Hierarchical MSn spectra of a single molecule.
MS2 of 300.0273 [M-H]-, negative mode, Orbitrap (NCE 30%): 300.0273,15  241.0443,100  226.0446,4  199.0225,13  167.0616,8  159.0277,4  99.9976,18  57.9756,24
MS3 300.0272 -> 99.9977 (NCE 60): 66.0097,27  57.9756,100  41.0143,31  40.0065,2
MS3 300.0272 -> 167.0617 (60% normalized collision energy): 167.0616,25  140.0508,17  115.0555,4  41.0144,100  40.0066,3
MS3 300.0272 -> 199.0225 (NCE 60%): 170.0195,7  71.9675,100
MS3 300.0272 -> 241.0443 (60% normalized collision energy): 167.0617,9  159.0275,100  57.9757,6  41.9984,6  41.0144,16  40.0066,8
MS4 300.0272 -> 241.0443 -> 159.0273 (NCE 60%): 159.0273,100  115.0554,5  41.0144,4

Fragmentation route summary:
C14H10N3OS2- -(C12H8OS)-> C2H2N3S-
C14H10N3OS2- -(C2H3N3S)-> C12H7OS-
C14H10N3OS2- -(CHNS)-> C13H9N2OS- -(C3H2N2O)-> C10H7S-
What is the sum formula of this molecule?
C14H11N3OS2
Structural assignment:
N(C(=O)CSc1ccc2ccccc2c1)c1nncs1
